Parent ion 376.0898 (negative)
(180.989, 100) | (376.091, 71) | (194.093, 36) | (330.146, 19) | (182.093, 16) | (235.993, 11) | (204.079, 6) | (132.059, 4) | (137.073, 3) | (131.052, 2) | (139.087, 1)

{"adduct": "[M-H]-", "formula": "C18H20ClN3O2S", "precursor_ion": "C18H19ClN3O2S-", "smiles": "Cc1c(CNC(=O)N2CCC3(CNC(=O)C3)C2)sc2ccc(Cl)cc12", "instrument": "Bruker timsTOF Pro 2", "collision_energy": "20/40/60 eV combined", "ccs": "195.0"}
